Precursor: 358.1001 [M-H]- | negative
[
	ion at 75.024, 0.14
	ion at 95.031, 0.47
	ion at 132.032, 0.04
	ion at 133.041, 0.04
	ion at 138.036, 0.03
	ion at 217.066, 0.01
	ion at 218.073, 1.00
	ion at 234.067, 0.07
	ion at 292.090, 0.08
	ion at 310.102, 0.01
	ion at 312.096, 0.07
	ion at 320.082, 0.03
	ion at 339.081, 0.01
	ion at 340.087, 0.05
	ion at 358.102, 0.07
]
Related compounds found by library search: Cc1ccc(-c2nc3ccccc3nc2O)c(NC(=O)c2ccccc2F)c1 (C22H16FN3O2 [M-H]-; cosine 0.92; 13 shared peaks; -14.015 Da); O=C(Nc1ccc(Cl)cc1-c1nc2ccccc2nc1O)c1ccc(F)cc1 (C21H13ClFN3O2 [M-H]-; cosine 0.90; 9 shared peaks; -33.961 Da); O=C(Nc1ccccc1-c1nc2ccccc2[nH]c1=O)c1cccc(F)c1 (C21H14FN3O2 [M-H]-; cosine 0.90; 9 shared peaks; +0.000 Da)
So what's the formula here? C21H14FN3O2
Give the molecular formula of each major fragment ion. 312.096 C20H11FN3-, 95.031 C6H4F-, 75.024 C6H3-
What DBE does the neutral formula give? 16
Annotation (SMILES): O=C(Nc1ccccc1-c1nc2ccccc2[nH]c1=O)c1ccccc1F
MS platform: Bruker timsTOF Pro 2
Collision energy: 40 eV
Collision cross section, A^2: 184.6
